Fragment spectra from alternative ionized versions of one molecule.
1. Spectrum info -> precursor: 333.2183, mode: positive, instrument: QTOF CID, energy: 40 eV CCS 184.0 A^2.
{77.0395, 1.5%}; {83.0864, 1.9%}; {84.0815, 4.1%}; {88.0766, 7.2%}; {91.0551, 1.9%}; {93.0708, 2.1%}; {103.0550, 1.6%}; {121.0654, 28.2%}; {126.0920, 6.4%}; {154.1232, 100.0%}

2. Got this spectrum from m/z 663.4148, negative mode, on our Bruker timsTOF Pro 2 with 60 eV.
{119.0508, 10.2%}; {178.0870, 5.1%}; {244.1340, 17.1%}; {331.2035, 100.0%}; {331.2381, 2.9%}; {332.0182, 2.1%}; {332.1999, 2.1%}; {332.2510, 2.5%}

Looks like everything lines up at 332.2110 from 333.2183 as [M+H]+; 332.2110 from 663.4148 as [2M-H]- neutral.
formula: C19H28N2O3
fragments: from the [2M-H]- precursor, 331.2035 C19H27N2O3-; 244.1340 C15H18NO2-; 178.0870 C10H12NO2-; 119.0508 C8H7O-
smiles: CC(NC(=O)CC1(N2CCOCC2)CCCC1)c1cccc(O)c1
